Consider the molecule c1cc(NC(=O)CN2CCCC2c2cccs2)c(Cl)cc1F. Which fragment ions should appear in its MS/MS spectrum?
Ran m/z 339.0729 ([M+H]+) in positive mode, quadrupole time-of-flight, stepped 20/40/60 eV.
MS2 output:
STRONG | 137.0425	97.0108	255.0701	166.0691
MEDIUM | 339.0731	103.0545	135.0268	111.0263	104.0619	91.0545	82.0653	241.0956	241.0541
